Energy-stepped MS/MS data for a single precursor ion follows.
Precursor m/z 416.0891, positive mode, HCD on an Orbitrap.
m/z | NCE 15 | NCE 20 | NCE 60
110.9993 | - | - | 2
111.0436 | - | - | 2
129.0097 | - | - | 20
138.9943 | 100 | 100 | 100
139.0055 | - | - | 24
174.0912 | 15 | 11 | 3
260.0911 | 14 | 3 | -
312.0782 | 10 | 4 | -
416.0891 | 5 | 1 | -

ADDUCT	[M+H]+
FRAGMENTS	260.0911 C14H14NO4+; 174.0912 C11H12NO+; 138.9943 C7H4ClO+
FORMULA	C21H18ClNO6
SMILES	c12cc(OC)ccc1n(C(=O)c1ccc(Cl)cc1)c(C)c2CC(=O)OCC(=O)O
NAME	acemetacin
